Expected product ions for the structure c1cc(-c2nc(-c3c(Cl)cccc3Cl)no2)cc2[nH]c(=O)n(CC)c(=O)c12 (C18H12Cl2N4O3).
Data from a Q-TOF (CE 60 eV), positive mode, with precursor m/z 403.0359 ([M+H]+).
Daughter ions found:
[105.045] 100 / [118.029] 98 / [133.040] 92 [C7H5N2O+] / [161.035] 86 [C8H5N2O2+] / [161.072] 65 [C9H9N2O+]
[106.029] 38 / [189.067] 37 [C10H9N2O2+] / [90.034] 26 / [145.017] 17 / [217.062] 15
[78.034] 6 / [189.030] 5 / [217.072] 4 [C10H9N4O2+] / [133.077] 3 [C8H9N2+] / [134.025] 3
[174.044] 2 / [143.024] 2 [C8H3N2O+]
